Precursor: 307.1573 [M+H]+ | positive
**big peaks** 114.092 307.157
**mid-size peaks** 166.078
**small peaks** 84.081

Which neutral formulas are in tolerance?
C7H21ClF2N8O (+1.7 ppm), C15H19FN4O2 (+2.7 ppm), C15H27FOS2 (+4.2 ppm), C15H22N4OS (-4.6 ppm), C10H20ClFN8 (+5.5 ppm); 26 CHNOPSFCl formulas within 10 ppm
What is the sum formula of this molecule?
C15H19FN4O2
Note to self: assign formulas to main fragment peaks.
166.078 C8H9FN3+; 114.092 C6H12NO+
RDB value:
8
Output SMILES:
CCN1CCOCC1C(=O)Nc1nc2cc(F)ccc2n1C
MS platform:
Bruker timsTOF Pro 2
CE:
20 eV
CCS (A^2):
171.9
